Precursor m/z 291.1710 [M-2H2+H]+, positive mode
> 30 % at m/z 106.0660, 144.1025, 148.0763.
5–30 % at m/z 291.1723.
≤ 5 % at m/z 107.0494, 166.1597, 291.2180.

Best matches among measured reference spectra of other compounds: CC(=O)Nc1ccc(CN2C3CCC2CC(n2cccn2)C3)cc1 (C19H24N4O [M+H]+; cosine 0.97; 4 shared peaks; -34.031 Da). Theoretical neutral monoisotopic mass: 294.1943. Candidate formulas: C9H26N8OS (0.0 ppm), C13H27FN2O4 (-1.6 ppm), C16H26N2O3 (+2.3 ppm), C13H30N2O3S (-9.1 ppm); 13 CHNOPSFCl formulas within 10 ppm. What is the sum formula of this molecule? C16H26N2O3. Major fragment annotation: 148.0763 C9H10NO+; 106.0660 C7H8N+. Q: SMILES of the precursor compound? CCOc1ccc(CNCC2CN(C)CCO2)cc1OC. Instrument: Bruker timsTOF Pro 2. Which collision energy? 20 eV.
